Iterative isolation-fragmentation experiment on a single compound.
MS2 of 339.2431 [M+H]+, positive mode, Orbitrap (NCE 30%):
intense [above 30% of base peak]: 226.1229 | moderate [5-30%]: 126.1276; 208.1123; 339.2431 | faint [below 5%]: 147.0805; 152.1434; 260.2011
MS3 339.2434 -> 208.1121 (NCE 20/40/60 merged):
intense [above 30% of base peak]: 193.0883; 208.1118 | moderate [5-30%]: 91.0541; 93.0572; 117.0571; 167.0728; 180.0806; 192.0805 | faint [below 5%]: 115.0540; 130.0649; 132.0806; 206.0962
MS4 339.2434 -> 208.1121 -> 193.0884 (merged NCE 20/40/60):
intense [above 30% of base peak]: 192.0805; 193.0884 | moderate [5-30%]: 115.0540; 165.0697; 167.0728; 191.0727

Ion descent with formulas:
C22H31N2O+ -(C7H17NO)-> C15H14N+ -(CH3)-> C14H11N+
1. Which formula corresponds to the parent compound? C22H30N2O
2. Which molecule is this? Pirmenol
3. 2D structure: CC1CCCC(C)N1CCCC(O)(c1ccccc1)c1ccccn1
